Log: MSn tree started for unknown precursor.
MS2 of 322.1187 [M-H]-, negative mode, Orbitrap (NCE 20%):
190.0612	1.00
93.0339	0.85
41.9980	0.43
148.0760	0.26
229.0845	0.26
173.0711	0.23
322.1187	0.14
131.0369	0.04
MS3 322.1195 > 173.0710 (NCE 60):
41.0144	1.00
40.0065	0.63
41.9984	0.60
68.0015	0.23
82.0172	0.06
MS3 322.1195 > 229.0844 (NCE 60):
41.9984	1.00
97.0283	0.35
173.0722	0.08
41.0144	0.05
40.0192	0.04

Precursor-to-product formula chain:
C18H16N3O3- -(C6H5O)-> C12H11N3O2-
1. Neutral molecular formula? C18H17N3O3
2. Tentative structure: c1ccccc1OCc1nnc(NC(=O)CCc2ccccc2)o1
